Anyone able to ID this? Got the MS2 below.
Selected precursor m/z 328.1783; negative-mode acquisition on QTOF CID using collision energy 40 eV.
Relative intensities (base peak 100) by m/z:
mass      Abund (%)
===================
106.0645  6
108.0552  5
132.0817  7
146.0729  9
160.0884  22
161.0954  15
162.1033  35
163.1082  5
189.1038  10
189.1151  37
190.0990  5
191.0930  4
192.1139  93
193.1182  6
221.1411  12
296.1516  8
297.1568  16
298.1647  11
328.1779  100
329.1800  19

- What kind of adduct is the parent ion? [M-H]-
- MONOISOTOPIC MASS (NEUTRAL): 329.1852
- What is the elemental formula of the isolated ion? C17H22N5O2-
- Peak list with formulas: 298.1647 C16H20N5O-, 297.1568 C16H19N5O-, 221.1411 C11H17N4O-, 192.1139 C10H14N3O-, 189.1151 C10H13N4-, 189.1038 C11H13N2O-, 162.1033 C9H12N3-, 160.0884 C9H10N3-
- Give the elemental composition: C17H23N5O2
- Top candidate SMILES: COCc1n[nH]c(C2CN(C(=O)c3cccn3C)CC2C2CC2)n1
